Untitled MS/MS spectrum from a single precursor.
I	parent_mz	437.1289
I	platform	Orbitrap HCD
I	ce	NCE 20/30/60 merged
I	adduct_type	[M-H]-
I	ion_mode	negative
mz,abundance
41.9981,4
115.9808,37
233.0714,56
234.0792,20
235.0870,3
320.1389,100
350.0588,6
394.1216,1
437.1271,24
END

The [M-H]- assignment implies a neutral mass of 437.1289 + 1.0073 = 438.1362 Da.
Even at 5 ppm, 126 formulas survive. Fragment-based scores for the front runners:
C22H22N4O4S 0.0 ppm, 97%
C14H23F5N4O4S +0.4 ppm, 97%
C12H20F2N10O4S +0.9 ppm, 97%
Result: C22H22N4O4S (0.0 ppm, RDBE 14). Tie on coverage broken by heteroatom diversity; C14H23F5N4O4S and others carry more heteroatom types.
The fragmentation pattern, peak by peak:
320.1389 C19H18N3O2-, loss of C3H3NO2S
115.9808 C3H2NO2S-, loss of C19H19N3O2
41.9981 CNO-, loss of C21H21N3O3S; cyanate
We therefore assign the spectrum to c1c(CN2C(=O)CSC2=O)ccc2c1C(=Cc1cc(CN3CCOCC3)c[nH]1)C(=O)N2, a compound of formula C22H22N4O4S.
